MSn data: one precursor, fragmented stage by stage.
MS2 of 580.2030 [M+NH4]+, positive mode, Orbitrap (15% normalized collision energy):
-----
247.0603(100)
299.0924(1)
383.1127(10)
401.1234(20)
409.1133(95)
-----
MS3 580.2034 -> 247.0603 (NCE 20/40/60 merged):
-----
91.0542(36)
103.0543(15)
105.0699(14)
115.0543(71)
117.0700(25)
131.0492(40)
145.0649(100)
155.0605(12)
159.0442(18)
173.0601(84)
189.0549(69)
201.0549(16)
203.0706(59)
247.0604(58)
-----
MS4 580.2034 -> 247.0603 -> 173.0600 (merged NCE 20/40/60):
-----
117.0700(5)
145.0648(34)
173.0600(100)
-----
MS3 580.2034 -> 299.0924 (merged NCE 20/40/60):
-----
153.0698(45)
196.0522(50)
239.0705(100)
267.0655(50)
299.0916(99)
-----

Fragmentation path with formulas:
C27H34NO13+ -(C14H23NO8)-> C13H11O5+ -(C2H2O3)-> C11H9O2+
C27H34NO13+ -(C10H19NO8)-> C17H15O5+
FORMULA: C27H30O13
NAME: alpha-peltatin-beta-D-glucoside
SMILES: COc1cc(C2c3cc4c(c(OC5OC(CO)C(O)C(O)C5O)c3CC3COC(=O)C32)OCO4)cc(OC)c1O
REPORTED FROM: Podophyllum peltatum
